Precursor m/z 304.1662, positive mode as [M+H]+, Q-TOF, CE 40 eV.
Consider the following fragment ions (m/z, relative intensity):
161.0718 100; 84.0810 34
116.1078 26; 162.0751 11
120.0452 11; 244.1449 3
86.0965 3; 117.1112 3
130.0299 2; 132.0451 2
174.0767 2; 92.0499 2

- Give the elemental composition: C16H21N3O3
- Give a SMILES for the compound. COC(=O)C(NCc1nc2ccccc2c(=O)n1C)C(C)C
